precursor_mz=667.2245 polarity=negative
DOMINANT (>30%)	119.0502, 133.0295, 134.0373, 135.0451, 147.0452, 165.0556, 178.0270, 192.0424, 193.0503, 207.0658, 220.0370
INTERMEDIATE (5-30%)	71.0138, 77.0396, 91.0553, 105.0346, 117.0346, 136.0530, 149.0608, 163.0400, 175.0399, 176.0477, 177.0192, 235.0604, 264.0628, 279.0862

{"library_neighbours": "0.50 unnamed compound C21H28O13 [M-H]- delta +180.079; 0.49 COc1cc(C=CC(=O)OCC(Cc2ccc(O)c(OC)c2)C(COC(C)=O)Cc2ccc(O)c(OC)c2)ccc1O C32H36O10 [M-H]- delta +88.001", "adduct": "[M-H]-", "formula": "C31H40O16", "class": "Terpene glycosides", "groups": "ester; phenol; alcohol; methoxy; glycoside; benzene ring", "smiles": "COc1ccc(C=CC(=O)OC2C(C)OC(OC3C=C(CO)C4C(OC5OC(CO)C(O)C(O)C5O)OC=CC34)C(O)C2O)cc1O", "name": "Scropheanoside I", "instrument": "Orbitrap ID-X, MSn scans merged into one pseudo-MS2", "collision_energy": "NCE 20/30/40/60 merged"}
